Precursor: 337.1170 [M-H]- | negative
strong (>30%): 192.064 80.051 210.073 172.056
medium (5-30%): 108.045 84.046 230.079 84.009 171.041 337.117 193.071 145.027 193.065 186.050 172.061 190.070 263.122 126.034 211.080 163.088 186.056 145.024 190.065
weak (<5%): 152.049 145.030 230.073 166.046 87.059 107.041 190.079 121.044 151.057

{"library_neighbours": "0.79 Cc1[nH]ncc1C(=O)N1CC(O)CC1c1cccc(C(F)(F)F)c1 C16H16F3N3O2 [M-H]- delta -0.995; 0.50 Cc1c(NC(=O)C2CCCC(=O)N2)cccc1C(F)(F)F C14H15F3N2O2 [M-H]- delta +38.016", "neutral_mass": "338.1242", "formula": "C17H17F3N2O2", "name": "1-(2-methyl-1H-pyrrole-3-carbonyl)-5-[3-(trifluoromethyl)phenyl]pyrrolidin-3-ol", "smiles": "Cc1[nH]ccc1C(=O)N1CC(O)CC1c1cccc(C(F)(F)F)c1", "instrument": "Bruker timsTOF Pro 2", "collision_energy": "40 eV", "ccs": "180.0"}
